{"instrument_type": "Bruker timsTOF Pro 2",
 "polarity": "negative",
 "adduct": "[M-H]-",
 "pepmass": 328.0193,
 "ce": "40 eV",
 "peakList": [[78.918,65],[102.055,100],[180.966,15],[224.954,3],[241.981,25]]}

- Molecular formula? C13H16BrNO4
- Molecule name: 3-(3-bromophenyl)-3-(3-methoxypropanamido)propanoic acid
- What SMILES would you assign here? COCCC(=O)NC(CC(=O)O)c1cccc(Br)c1
